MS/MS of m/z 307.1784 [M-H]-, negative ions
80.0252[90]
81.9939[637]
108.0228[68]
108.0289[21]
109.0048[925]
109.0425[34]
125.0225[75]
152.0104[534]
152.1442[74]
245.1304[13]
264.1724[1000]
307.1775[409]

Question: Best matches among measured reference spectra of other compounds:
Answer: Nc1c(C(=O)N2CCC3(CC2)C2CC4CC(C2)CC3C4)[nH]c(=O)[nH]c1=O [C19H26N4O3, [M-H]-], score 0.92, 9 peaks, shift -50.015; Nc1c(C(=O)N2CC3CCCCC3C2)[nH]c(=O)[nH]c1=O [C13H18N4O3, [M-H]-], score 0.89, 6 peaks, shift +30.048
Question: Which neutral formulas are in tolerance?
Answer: C15H24N4O3 (+2.7 ppm), C13H26F2N4S (+3.4 ppm), C15H24F4N2 (-6.1 ppm); 14 CHNOPSFCl formulas within 10 ppm
Question: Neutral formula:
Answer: C15H24N4O3
Question: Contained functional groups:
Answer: amide, piperidine, pyrimidine
Question: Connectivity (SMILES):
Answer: CC(C)CCC1CCN(C(=O)c2[nH]c(=O)[nH]c(=O)c2N)CC1
Question: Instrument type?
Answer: Bruker timsTOF Pro 2
Question: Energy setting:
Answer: 40 eV
Question: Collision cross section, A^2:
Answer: 185.1
